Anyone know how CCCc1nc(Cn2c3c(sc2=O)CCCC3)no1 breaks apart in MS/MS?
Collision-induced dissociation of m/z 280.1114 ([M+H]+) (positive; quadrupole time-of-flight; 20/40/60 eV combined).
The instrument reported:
77.038|0.07
79.054|0.11
98.006|0.16 C4H4NS+
112.022|0.31 C5H6NS+
140.053|1.00 C7H10NS+
150.103|0.36
168.048|0.42 C8H10NOS+
202.135|0.03
210.070|0.15 C9H12N3OS+
220.145|0.09
280.112|0.11 C13H18N3O2S+
